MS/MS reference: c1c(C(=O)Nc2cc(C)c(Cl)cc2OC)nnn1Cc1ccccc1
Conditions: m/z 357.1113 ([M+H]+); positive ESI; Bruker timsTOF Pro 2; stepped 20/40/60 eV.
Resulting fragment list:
ABUNDANT | 91.0544 [C7H7+]
LESS ABUNDANT | 120.0811 [C8H10N+] 130.0656 [C9H8N+] 158.0609 186.0672 301.1110 314.0815 357.1125 [C18H18ClN4O2+]
Collision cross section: 187.2
